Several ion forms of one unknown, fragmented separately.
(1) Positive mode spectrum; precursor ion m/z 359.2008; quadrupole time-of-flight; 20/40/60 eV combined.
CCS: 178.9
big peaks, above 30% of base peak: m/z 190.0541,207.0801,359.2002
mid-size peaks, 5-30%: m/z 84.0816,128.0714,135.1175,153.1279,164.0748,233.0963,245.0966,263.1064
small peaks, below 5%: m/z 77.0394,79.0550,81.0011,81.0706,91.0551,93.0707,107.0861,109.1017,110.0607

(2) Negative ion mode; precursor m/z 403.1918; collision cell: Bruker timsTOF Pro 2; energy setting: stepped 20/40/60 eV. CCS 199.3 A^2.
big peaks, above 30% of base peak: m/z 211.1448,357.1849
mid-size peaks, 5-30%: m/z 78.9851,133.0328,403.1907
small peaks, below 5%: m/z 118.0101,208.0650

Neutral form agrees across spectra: 358.1935 from 359.2008 as [M+H]+; 358.1936 from 403.1918 as [M+HCOO]-.
Molecular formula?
C17H30N2O4S
Can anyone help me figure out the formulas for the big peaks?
from the [M+HCOO]- precursor, 357.1849 C17H29N2O4S-, 211.1448 C11H19N2O2-, 133.0328 C5H9O2S-, 118.0101 C4H6O2S-, 78.9851 CH3O2S-
Canonical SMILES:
CS(=O)(=O)C1CCCN(C(=O)NC2CCOC3(CCCCC3)C2)C1
